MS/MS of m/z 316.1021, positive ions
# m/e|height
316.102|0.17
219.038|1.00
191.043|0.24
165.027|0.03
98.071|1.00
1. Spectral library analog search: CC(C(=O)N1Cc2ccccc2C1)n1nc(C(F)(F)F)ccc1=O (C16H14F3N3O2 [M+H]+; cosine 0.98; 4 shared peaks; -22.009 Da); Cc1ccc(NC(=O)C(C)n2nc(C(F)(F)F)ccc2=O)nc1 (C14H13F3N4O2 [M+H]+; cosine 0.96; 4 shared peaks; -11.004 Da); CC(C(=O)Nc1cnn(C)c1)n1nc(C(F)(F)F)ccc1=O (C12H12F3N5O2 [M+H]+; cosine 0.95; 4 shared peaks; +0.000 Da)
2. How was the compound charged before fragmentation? [M+H]+
3. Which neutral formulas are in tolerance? C14H16ClF2N3O (-0.5 ppm), C12H12F3N5O2 (+1.6 ppm), C17H15ClFN3 (+3.1 ppm), C7H13ClF3N9 (+4.3 ppm); 22 CHNOPSFCl formulas within 5 ppm
4. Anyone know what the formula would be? C12H12F3N5O2
5. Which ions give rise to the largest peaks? 219.038 C8H6F3N2O2+; 191.043 C7H6F3N2O+; 98.071 C4H8N3+
6. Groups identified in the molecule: amide, pyrazole, trifluoromethyl
7. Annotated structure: Cc1cc(NC(=O)C(C)n2nc(C(F)(F)F)ccc2=O)n[nH]1
8. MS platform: Orbitrap ID-X
9. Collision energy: 15% (normalized)
